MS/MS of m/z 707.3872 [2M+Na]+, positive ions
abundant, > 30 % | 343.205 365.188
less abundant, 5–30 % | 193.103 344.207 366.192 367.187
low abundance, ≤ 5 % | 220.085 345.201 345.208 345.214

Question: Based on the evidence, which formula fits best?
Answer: C17H30N2O3S
Question: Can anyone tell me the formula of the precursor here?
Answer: C34H60N4NaO6S2+
Question: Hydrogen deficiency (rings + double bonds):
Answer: 4
Question: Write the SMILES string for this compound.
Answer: CC(C)NS(=O)(=O)C1CCN(C(=O)C2CC2C2CCCCC2)C1
Question: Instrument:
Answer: Bruker timsTOF Pro 2
Question: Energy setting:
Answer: 40 eV
Question: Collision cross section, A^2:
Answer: 257.8
